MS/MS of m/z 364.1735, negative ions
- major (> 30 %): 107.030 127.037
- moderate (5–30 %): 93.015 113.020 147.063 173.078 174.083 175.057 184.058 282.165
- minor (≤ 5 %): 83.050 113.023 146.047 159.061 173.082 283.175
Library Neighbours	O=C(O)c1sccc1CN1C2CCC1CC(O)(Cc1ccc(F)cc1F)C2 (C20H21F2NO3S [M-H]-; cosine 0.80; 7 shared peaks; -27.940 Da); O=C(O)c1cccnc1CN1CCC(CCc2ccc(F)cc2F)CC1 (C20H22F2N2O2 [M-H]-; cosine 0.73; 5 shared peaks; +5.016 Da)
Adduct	[M-H]-
Formula	C20H25F2NO3
Smiles	c1(CC2(O)CC3CCC(C2)N3CC2(CC(=O)O)CC2)ccc(F)cc1F
Name	2-[1-({3-[(2,4-difluorophenyl)methyl]-3-hydroxy-8-azabicyclo[3.2.1]octan-8-yl}methyl)cyclopropyl]acetic acid
Instrument	Bruker timsTOF Pro 2
Collision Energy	60 eV
Ccs	183.7
